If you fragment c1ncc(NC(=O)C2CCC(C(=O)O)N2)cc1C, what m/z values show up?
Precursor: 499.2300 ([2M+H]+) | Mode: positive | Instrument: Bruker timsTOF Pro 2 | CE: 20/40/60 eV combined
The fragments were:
250.1190 [100] | 109.0772 [15] | 204.1140 [7] | 114.0566 [5]
Ion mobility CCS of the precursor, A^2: 253.3
